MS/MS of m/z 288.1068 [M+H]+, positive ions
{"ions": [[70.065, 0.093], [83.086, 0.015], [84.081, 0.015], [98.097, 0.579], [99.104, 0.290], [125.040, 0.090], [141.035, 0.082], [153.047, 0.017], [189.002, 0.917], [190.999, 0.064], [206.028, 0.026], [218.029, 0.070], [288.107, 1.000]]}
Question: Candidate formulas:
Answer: C13H18FNO3S (+1.3 ppm), C10H19F2NO4S (-2.7 ppm), C8H22ClN5S2 (-3.5 ppm), C10H17ClF3N3O (-5.9 ppm); 29 CHNOPSFCl formulas within 10 ppm
Question: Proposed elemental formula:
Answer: C13H18FNO3S
Question: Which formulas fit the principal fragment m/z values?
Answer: 189.002 C7H6FO3S+, 125.040 C7H6FO+, 99.104 C6H13N+, 98.097 C6H12N+, 70.065 C4H8N+
Question: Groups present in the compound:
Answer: methoxy; sulfonamide; benzene ring; aryl fluoride
Question: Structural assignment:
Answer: c1c(S(=O)(=O)N2CCCCCC2)ccc(F)c1OC
Question: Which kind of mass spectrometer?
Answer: Bruker timsTOF Pro 2
Question: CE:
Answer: 20 eV
Question: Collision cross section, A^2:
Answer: 160.0
